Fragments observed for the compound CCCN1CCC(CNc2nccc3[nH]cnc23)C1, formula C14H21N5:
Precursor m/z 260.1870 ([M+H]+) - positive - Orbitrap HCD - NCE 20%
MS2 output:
intense (> 30 %)	260.187
moderate (5–30 %)	126.127
faint (≤ 5 %)	201.113
